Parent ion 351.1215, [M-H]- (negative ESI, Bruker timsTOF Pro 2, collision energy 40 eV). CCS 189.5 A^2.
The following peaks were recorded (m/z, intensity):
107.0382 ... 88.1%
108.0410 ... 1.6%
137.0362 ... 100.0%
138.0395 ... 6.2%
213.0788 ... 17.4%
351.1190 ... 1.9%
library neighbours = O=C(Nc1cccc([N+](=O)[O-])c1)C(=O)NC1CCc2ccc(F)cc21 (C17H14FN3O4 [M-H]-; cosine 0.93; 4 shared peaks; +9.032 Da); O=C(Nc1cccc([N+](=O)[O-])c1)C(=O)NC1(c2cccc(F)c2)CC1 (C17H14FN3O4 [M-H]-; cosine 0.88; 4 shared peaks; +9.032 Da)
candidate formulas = C11H21ClF4N4O2 (-0.4 ppm), C17H16N6O3 (+1.1 ppm), C21H20O5 (-6.5 ppm); 86 CHNOPSFCl formulas within 10 ppm
formula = C17H16N6O3
fragments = 213.0788 C11H9N4O-, 137.0362 C6H5N2O2-
smiles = Cc1cc(C)n(-c2ccc(NC(=O)c3cc([N+](=O)[O-])cnc3C)cn2)n1
